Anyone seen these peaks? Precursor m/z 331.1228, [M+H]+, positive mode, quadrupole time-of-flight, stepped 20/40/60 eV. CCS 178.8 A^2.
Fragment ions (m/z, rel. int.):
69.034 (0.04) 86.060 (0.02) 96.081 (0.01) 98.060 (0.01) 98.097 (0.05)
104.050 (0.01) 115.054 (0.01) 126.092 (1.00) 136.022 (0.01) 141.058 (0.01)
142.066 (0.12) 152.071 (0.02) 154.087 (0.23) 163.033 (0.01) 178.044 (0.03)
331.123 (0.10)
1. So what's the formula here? C16H18N4O2S
2. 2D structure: CCC(C(=O)Nc1nc(-c2ccccc2)ns1)N1CCCC1=O
